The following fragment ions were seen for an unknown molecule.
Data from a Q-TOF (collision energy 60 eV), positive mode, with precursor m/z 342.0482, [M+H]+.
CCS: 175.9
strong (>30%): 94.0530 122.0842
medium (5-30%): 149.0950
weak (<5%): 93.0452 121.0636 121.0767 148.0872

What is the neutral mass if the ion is [M+H]+? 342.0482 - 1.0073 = 341.0409 Da.
Formula: C14H13ClFN3O2S, +2.4 ppm, RDBE 9 (one of 106 candidates at 10 ppm).
The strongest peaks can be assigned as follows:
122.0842 C7H10N2+, loss of C7H4ClFNO2S
94.0530 C5H6N2+, loss of C9H8ClFNO2S
Compound: O=S(=O)(Nc1cnc2c(n1)CCCC2)c1c(F)cccc1Cl; Formula: C14H13ClFN3O2S
